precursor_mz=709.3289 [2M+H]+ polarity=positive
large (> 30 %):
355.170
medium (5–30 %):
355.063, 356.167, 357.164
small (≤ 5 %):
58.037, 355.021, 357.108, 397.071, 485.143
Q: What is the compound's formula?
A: C17H26N2O4S
Q: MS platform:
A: Bruker timsTOF Pro 2
Q: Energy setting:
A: 20 eV
Q: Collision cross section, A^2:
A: 267.9
